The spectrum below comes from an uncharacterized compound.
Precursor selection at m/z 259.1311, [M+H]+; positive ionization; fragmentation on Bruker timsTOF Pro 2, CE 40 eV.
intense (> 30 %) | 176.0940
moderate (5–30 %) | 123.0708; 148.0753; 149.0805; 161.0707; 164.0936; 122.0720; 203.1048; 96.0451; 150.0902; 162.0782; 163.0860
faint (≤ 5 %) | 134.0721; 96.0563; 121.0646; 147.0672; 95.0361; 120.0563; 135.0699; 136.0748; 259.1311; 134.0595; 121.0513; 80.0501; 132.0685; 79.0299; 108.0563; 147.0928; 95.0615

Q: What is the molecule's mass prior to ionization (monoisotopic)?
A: 258.1229
Q: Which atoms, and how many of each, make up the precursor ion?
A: C12H15N6O+
Q: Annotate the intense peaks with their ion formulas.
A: 176.0940 C8H10N5+, 162.0782 C7H8N5+, 147.0672 C7H7N4+, 96.0451 C5H6NO+
Q: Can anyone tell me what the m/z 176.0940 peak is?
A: C8H10N5+
Q: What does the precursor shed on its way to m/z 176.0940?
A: C4H5NO
Q: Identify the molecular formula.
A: C12H14N6O
Q: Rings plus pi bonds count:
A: 9
Q: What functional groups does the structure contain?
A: aniline nitrogen; pyrimidine
Q: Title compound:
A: 5-ethyl-N-[(4-methyl-1,2-oxazol-3-yl)methyl]-[1,2,4]triazolo[1,5-a]pyrimidin-7-amine
Q: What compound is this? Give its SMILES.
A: CCc1cc(NCc2nocc2C)n2ncnc2n1
